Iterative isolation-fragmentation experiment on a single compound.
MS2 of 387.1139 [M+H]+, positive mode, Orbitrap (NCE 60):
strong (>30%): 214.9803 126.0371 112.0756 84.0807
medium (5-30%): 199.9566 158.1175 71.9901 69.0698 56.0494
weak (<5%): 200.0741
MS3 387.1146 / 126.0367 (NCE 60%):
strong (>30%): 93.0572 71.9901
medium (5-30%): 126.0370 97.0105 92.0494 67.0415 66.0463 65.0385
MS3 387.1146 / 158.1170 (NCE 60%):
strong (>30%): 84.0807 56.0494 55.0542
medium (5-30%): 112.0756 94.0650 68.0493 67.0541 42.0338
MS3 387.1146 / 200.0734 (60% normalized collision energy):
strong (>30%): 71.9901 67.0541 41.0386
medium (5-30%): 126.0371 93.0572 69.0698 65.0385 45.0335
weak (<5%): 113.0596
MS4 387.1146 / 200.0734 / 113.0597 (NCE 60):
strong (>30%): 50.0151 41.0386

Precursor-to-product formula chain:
C17H24ClN2O4S+, minus C11H16ClNO4 gives C6H8NS+
C17H24ClN2O4S+, minus C9H8ClNO2S gives C8H16NO2+
C17H24ClN2O4S+, minus C8H10ClNO2 gives C9H14NO2S+, minus C3H5NS gives C6H9O2+
1. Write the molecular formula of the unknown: C17H23ClN2O4S
2. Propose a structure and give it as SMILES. CCOC(=O)C1CCN(C(=S)Nc2cc(OC)c(Cl)cc2OC)CC1
